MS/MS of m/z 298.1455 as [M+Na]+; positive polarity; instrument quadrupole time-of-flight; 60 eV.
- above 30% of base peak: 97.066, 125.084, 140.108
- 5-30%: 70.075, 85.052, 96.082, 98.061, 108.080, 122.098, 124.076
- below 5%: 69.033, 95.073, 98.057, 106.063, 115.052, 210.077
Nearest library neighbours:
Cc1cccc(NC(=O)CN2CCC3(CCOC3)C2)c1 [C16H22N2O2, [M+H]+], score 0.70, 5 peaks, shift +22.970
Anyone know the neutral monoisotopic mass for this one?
275.1555
Candidate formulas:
C13H23ClFN3 (-0.6 ppm), C11H19F2N5O (+1.9 ppm), C8H20F3N5O2 (-2.3 ppm), C13H25NO3S (+2.8 ppm), C11H22FN5S (-6.2 ppm); 6 CHNOPSFCl formulas within 10 ppm
Provide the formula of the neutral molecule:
C13H25NO3S
Annotated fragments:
140.108 C8H14NO+, 125.084 C7H11NO+, 124.076 C7H10NO+, 122.098 C8H12N+, 108.080 C7H10N+, 98.061 C5H8NO+, 97.066 C6H9O+, 96.082 C6H10N+
Q: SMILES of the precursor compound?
CS(=O)(=O)CCN(C(=O)C1CC1(C)C)C(C)(C)C
